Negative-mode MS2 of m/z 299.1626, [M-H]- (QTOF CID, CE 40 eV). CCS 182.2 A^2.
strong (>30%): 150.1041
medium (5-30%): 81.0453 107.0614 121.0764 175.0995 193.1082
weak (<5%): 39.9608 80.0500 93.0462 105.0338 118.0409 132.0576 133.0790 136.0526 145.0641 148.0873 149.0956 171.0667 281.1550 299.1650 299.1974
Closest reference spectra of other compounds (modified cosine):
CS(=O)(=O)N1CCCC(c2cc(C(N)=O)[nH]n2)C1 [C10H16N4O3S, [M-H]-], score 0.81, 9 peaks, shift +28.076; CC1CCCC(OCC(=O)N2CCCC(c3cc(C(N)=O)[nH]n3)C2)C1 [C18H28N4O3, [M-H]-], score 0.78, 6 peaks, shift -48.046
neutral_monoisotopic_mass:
300.1699
Composition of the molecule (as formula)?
C15H20N6O
Which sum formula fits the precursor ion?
C15H19N6O-
Note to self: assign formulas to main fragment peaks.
193.1082 C9H13N4O-, 175.0995 C9H11N4-, 150.1041 C8H12N3-, 133.0790 C8H9N2-, 121.0764 C7H9N2-, 118.0409 C6H4N3-, 107.0614 C6H7N2-, 81.0453 C4H5N2-
Suggested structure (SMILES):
Cc1cnc(CN2CCCC(c3cc(C(N)=O)[nH]n3)C2)cn1
What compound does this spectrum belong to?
3-{1-[(5-methylpyrazin-2-yl)methyl]piperidin-3-yl}-1H-pyrazole-5-carboxamide
